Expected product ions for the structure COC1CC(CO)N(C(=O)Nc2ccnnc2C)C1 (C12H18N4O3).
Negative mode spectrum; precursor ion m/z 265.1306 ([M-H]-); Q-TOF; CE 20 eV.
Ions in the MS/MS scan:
108.057	100	C5H6N3-
265.131	94	C12H17N4O3-
233.104	7	C11H13N4O2-
134.036	7	C6H4N3O-
215.094	3	C11H11N4O-
203.094	3	C10H11N4O-
